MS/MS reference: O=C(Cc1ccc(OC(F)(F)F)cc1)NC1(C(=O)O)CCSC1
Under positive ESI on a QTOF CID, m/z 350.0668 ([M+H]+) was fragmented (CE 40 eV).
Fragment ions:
|Mass|Relative intensity|Ion|
|-----|-----|-----|
|85.011|0.16|C4H5S+|
|87.027|0.15|C4H7S+|
|102.037|0.42|C4H8NS+|
|109.045|0.04||
|131.016|0.42|C5H7O2S+|
|133.013|0.02||
|148.043|0.14|C5H10NO2S+|
|175.037|1.00|C8H6F3O+|
Ion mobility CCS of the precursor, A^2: 172.5
